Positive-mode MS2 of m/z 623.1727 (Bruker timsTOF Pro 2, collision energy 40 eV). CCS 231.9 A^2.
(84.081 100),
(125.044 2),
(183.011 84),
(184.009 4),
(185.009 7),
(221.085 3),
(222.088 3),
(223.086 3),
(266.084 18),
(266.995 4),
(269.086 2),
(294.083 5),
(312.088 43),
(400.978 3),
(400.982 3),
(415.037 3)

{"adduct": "[2M+H]+", "neutral_mass": "311.0827", "formula": "C14H17NO5S", "precursor_ion": "C28H35N2O10S2+", "fragments": "266.084 C13H16NO3S+, 183.011 C8H7O3S+, 84.081 C5H10N+", "groups": "carboxylic acid, amide, sulfone, benzene ring", "smiles": "CC(C(=O)O)N(C(=O)c1ccc(S(C)(=O)=O)cc1)C1CC1"}
